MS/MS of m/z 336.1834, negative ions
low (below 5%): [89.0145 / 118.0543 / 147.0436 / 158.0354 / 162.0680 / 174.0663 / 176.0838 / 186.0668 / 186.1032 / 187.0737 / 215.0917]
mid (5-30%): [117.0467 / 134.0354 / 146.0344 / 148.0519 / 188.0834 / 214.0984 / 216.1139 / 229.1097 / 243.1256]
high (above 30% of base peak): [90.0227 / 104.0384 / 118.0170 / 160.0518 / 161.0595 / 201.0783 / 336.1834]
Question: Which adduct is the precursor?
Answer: [M-H]-
Question: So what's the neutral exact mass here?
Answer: 337.1903
Question: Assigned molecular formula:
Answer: C19H23N5O
Question: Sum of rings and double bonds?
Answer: 11
Question: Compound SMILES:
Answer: CN(Cc1ccccn1)C1CCCN(C(=O)c2cc(C#N)c[nH]2)CC1
Question: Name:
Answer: 5-(4-{methyl[(pyridin-2-yl)methyl]amino}azepane-1-carbonyl)-1H-pyrrole-3-carbonitrile
Question: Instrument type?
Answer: Bruker timsTOF Pro 2
Question: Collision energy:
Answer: 40 eV
Question: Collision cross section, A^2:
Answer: 181.7
